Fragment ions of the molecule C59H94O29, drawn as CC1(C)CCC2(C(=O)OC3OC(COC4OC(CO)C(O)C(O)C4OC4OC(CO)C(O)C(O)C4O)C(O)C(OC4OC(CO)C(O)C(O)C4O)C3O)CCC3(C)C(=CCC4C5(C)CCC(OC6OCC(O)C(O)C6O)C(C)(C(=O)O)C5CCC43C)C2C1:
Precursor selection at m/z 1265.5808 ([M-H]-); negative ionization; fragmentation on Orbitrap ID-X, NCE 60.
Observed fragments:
strong (>30%): 71.013 85.029 89.024 101.024 113.024
medium (5-30%): 59.014 73.029 423.326
